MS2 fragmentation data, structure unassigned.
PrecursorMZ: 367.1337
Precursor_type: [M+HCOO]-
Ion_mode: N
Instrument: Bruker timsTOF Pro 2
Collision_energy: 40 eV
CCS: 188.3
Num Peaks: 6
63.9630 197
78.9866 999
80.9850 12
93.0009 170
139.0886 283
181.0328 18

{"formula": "C16H22N2O3S", "smiles": "CS(=O)(=O)CC(NC(=O)NC1C=CCCC1)c1ccccc1", "name": "3-(cyclohex-2-en-1-yl)-1-(2-methanesulfonyl-1-phenylethyl)urea"}
